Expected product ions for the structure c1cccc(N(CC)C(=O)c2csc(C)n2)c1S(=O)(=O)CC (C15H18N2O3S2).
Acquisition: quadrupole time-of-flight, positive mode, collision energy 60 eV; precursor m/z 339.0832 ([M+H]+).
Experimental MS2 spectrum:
tall (>30%): m/z 98.006; 126.001
medium (5-30%): m/z 84.974; 127.997
short (<5%): m/z 100.001; 186.037
CCS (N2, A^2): 168.7
